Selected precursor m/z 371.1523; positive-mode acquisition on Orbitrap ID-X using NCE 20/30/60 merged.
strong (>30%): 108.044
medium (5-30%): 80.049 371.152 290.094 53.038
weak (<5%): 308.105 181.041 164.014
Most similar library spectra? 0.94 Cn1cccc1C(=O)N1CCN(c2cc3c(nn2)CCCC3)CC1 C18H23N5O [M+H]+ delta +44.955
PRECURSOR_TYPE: [M+H]+
Possible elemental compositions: C19H19FN4O3 (+2.4 ppm), C12H27N4O5PS (+2.8 ppm), C19H19F5N2 (-4.9 ppm); 44 CHNOPSFCl formulas within 5 ppm
Give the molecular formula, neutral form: C19H19FN4O3
What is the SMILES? O=C(c1cccn1C)N1CCC(n2c(=O)[nH]c3ccc(F)cc3c2=O)CC1
